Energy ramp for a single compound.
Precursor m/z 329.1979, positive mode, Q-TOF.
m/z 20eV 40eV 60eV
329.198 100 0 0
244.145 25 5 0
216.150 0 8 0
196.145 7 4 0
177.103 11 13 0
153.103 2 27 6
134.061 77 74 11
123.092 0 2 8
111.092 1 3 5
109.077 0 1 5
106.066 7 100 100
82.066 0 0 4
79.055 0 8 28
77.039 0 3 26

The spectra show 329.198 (C18H25N4O2+) as the strongest signal at low energy, with 106.066 (C7H8N+) taking its place at high energy.
ADDUCT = [M+H]+
FRAGMENTS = 177.103 C10H13N2O+, 153.103 C8H13N2O+, 134.061 C8H8NO+, 106.066 C7H8N+, 77.039 C6H5+
FORMULA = C18H24N4O2
SMILES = Cc1nn(C)c(C)c1C1COCCN1C(=O)c1cc[nH]c1C1CC1
